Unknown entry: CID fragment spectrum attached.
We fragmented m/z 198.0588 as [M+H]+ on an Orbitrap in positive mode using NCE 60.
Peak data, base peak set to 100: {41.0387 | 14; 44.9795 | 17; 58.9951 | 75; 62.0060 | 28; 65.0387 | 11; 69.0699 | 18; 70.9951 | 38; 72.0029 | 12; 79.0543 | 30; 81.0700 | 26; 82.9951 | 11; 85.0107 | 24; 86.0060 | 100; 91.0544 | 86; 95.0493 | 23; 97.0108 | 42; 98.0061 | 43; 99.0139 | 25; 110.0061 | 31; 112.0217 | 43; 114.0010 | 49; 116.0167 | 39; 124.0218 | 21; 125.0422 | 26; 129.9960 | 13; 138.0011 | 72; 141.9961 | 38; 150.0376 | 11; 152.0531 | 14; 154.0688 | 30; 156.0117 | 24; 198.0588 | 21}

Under [M+H]+, neutral M equals 198.0588 - 1.0073 = 197.0515 Da.
For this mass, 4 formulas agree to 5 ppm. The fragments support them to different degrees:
C7H5F2N5 +1.1 ppm, 16%
C9H11NO2S +2.4 ppm, 100%
C6H12FNO3S -3.4 ppm, 40%
C4H6F3N5O -4.7 ppm, 16%
Fragment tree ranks C9H11NO2S first (+2.4 ppm, RDBE 5).
Consistent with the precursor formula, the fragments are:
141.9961 C5H4NO2S+, loss of C4H8
138.0011 C6H4NOS+, loss of C3H8O
116.0167 C4H6NOS+, loss of C5H6O
114.0010 C4H4NOS+, loss of C5H8O
112.0217 C5H6NS+, loss of C4H6O2
98.0061 C4H4NS+, loss of C5H8O2
86.0060 C3H4NS+, loss of C6H8O2
Substructure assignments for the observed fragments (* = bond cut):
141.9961 *C(*)c1ncsc1C(=O)O
114.0010 *C(=O)c1scnc1*
86.0060 *c1ncsc1*
The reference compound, O=C(O)c1scnc1C1CCCC1, has the formula C9H11NO2S.
